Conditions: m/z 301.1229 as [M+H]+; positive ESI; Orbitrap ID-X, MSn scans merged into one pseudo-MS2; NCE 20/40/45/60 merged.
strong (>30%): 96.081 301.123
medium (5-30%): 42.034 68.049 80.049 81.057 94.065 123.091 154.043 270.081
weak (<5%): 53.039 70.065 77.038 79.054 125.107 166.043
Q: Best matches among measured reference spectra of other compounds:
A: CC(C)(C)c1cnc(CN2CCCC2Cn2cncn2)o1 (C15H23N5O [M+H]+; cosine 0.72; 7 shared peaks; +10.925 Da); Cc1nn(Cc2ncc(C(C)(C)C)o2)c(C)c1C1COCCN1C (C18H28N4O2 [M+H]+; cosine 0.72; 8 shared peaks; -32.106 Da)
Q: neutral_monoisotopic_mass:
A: 300.1157
Q: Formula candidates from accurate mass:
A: C14H16N6S (-0.3 ppm), C9H19F2N4O3P (-2.2 ppm), C9H20N2O9 (-4.2 ppm); 23 CHNOPSFCl formulas within 5 ppm
Q: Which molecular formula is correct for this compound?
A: C14H16N6S
Q: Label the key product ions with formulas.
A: 270.081 C13H12N5S+; 96.081 C6H10N+; 42.034 C2H4N+
Q: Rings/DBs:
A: 10
Q: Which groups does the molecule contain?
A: tertiary amine, pyridine, piperidine
Q: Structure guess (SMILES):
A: c1cc(-c2nn3c(C4CCN(C)CC4)nnc3s2)ccn1
